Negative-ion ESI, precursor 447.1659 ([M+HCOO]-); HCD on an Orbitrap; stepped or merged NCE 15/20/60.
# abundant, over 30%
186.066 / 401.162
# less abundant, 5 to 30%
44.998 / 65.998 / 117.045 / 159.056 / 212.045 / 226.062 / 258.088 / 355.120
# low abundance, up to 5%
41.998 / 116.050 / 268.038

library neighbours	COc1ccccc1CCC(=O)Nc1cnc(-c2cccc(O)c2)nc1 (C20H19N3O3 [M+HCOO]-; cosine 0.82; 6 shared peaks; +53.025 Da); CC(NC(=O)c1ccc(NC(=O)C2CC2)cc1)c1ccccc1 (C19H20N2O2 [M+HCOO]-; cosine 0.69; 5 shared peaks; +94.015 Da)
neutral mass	402.1692
formula	C23H22N4O3
precursor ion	C24H23N4O5-
fragments	401.162 C23H21N4O3-; 355.120 C21H15N4O2-; 258.088 C13H12N3O3-; 226.062 C12H8N3O2-; 212.045 C11H6N3O2-; 186.066 C10H8N3O-; 44.998 CHO2-; 41.998 CNO-
smiles	CCOC(=O)c1nn(-c2ccccc2)c(=O)cc1NCCc1c[nH]c2ccccc12
